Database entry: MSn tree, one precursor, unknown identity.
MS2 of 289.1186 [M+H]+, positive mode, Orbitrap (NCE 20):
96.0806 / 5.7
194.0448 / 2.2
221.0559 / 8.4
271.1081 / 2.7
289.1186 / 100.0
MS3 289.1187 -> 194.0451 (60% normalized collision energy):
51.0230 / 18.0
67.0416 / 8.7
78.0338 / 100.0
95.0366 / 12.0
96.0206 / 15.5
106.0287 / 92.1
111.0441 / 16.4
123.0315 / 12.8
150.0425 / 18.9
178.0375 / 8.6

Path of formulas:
C15H17N2O4+ -(C6H9N)-> C9H8NO4+
What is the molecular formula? C15H16N2O4. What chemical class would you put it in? Organoheterocyclic compounds > Benzodiazepines > 1,4-benzodiazepines. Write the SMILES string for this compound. CC=C1CC2C(=O)Nc3cc(O)c(OC)cc3C(=O)N2C1. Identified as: Oxotomaymycin. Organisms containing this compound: Streptomyces achromogenes.
